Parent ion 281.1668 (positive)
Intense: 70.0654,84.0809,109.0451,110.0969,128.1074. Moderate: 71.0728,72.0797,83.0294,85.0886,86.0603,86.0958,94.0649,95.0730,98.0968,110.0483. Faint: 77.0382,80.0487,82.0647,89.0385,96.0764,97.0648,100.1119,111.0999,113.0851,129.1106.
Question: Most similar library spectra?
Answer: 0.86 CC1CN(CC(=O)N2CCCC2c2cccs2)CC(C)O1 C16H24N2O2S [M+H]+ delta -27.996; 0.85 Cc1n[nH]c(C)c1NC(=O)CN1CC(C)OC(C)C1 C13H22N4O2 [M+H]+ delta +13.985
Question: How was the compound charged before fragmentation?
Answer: [M+H]+
Question: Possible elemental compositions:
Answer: C12H22F2N2O3 (-1.2 ppm), C15H21FN2O2 (+2.9 ppm), C13H26FO3P (-3.0 ppm), C18H20N2O (+7.0 ppm), C8H18F2N8O (+8.4 ppm); 13 CHNOPSFCl formulas within 10 ppm
Question: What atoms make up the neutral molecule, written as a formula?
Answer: C15H21FN2O2
Question: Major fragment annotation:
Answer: 128.1074 C7H14NO+; 110.0969 C7H12N+; 109.0451 C7H6F+; 86.0603 C4H8NO+; 85.0886 C5H11N+; 84.0809 C5H10N+; 71.0728 C4H9N+; 70.0654 C4H8N+
Question: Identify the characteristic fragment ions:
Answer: 109.0451 = fluorobenzyl
Question: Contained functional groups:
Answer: amide, tertiary amine, benzene ring, morpholine, aryl fluoride
Question: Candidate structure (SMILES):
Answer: N(Cc1ccccc1F)C(=O)CN1CC(C)OC(C)C1
Question: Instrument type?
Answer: Bruker timsTOF Pro 2
Question: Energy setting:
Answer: 60 eV
Question: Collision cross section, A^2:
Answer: 169.5
